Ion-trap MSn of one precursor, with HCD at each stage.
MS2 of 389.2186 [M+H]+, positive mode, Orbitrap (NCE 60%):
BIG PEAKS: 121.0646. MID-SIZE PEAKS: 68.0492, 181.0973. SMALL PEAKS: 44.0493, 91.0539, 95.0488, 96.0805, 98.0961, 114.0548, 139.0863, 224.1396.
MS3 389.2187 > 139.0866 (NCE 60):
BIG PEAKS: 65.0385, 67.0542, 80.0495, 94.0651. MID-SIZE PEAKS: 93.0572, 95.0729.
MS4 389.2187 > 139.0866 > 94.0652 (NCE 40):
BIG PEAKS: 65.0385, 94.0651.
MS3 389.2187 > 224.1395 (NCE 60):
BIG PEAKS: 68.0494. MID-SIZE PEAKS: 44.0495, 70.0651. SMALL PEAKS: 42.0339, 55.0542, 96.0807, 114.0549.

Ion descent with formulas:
C20H29N4O4+ -(C13H18N2O3)-> C7H11N2O+ -(CH3NO)-> C6H8N+
C20H29N4O4+ -(C9H11NO2)-> C11H18N3O2+
Molecular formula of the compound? C20H28N4O4. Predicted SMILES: N1(C2CCN(CC(=O)NCc3ccc(OC)cc3)CC2)C(=O)OC2CNCC21.
